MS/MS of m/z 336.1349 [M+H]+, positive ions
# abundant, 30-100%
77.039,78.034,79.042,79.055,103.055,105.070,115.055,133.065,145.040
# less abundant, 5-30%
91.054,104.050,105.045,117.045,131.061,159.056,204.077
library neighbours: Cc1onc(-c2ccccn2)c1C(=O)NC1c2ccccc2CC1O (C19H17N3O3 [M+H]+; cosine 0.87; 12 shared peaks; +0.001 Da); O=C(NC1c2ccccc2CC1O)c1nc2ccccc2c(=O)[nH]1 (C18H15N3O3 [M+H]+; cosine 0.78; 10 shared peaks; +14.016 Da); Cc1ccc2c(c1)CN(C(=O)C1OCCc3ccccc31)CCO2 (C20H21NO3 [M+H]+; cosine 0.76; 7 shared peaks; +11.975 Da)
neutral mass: 335.1270
candidate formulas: C19H17N3O3 (+1.9 ppm), C10H20F3N3O6 (-8.3 ppm), C13H22ClN3O5 (+8.4 ppm), C11H24ClF2N3O2S (+9.1 ppm); 59 CHNOPSFCl formulas within 10 ppm
formula: C19H17N3O3
diagnostic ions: 91.054 = benzyl/tropylium, 77.039 = phenyl
rdbe: 13
smiles: Cc1onc(-c2cccnc2)c1C(=O)NC1c2ccccc2CC1O
instrument: Bruker timsTOF Pro 2
collision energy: 60 eV
ccs: 184.1
